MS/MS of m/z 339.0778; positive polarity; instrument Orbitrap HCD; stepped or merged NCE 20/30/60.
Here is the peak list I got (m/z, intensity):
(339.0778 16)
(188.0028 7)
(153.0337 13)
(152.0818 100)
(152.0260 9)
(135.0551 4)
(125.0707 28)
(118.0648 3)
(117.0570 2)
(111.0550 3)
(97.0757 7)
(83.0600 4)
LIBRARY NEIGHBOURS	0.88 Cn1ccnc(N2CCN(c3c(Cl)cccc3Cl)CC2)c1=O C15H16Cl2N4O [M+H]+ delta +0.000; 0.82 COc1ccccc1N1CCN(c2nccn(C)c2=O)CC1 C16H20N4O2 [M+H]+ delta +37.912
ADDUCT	[M+H]+
FORMULA	C15H16Cl2N4O
PRECURSOR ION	C15H17Cl2N4O+
FRAGMENTS	188.0028 C8H8Cl2N+; 152.0818 C7H10N3O+; 152.0260 C8H7ClN+; 135.0551 C7H7N2O+; 83.0600 C4H7N2+
RDBE	9
SMILES	Cn1ccnc(N2CCN(c3cccc(Cl)c3Cl)CC2)c1=O
